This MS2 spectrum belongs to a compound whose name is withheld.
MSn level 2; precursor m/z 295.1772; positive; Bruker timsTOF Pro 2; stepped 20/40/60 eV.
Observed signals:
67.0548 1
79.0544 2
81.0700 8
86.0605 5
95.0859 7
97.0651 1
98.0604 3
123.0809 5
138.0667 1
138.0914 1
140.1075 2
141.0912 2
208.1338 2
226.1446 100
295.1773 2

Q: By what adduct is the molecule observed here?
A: [M+H]+
Q: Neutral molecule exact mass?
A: 294.1692
Q: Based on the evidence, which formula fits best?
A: C14H22N4O3
Q: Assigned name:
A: 3-{1-[4-(1H-1,2,4-triazol-1-yl)butanoyl]piperidin-2-yl}propanoic acid
Q: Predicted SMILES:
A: O=C(O)CCC1CCCCN1C(=O)CCCn1cncn1
